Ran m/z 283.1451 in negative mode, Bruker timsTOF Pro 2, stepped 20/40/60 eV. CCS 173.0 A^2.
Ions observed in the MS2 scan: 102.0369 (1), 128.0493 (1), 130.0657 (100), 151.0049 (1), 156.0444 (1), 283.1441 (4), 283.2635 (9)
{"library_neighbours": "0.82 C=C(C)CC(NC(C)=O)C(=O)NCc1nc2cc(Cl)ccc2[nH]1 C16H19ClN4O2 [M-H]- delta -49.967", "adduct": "[M-H-H2O]-", "formula": "C17H22N2O3", "smiles": "O=C(NCCC1=CCOCC1)NC1c2ccccc2CC1O"}
